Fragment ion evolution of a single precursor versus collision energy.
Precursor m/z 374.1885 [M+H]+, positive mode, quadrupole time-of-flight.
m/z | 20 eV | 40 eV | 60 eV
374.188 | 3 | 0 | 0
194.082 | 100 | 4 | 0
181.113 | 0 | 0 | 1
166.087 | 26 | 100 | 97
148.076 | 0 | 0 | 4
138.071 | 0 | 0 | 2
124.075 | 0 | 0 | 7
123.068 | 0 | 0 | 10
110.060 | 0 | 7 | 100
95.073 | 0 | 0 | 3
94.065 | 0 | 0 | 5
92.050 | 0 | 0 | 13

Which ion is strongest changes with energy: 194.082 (C10H12NO3+) at the low end, 110.060 (C6H8NO+) at the high end.
Question: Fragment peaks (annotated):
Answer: 194.082 C10H12NO3+; 110.060 C6H8NO+; 92.050 C6H6N+
Question: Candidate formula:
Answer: C20H24FN3O3
Question: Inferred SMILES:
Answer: Cc1ccn(CC(C)(O)C(=O)N2CCN(c3ccccc3F)CC2)c(=O)c1
